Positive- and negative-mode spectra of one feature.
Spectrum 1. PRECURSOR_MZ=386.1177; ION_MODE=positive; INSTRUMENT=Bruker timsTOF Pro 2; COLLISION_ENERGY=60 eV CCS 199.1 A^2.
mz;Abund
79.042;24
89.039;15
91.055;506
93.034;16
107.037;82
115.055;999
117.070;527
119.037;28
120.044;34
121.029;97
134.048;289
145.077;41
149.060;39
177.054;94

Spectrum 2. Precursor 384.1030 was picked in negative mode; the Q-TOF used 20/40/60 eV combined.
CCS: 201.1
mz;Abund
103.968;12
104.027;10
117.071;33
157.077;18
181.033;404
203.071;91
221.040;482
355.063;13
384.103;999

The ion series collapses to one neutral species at 385.1104 from 386.1177 as [M+H]+; 385.1103 from 384.1030 as [M-H]-.
1. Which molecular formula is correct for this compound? C19H19N3O4S
2. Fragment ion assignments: from the [M+H]+ precursor, 145.077 C9H9N2+; 134.048 C7H6N2O+; 117.070 C9H9+; 115.055 C9H7+; 91.055 C7H7+
3. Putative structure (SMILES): n1nc(-c2ccc(OCC)cc2)oc1NS(=O)(=O)c1ccc2c(c1)CCC2
